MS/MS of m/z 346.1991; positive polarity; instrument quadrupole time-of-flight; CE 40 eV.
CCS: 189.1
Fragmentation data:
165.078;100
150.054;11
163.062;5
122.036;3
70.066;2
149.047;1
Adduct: [M+H]+
Formula: C16H23N7O2
Smiles: CC(C)c1nc(C2CCCN2C(=O)Nc2cnc(N(C)C)nc2)no1
